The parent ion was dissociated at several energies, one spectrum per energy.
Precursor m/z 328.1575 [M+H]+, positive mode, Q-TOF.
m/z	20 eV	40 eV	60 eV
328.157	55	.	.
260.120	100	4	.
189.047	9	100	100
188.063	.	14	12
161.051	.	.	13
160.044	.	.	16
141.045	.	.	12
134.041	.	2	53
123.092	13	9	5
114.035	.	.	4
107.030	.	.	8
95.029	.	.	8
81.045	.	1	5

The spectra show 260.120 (C14H15FN3O+) as the strongest signal at low energy, with 189.047 (C10H6FN2O+) taking its place at high energy.
{"formula": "C17H18FN5O", "smiles": "CC(CNC(=O)c1ccn(-c2ccc(F)cc2)n1)Cn1cccn1"}
